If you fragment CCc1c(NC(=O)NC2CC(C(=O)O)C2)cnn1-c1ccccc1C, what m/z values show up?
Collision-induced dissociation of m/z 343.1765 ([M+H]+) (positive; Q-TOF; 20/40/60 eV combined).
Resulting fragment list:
343.177,1.000 "C18H23N4O3+"; 228.114,0.987 "C13H14N3O+"; 213.090,0.200; 200.082,0.052 "C11H10N3O+"; 185.104,0.166; 172.073,0.052; 170.079,0.085; 169.077,0.061 "C11H9N2+"; 158.093,0.092; 157.078,0.052 "C10H9N2+"; 144.077,0.047; 143.069,0.052
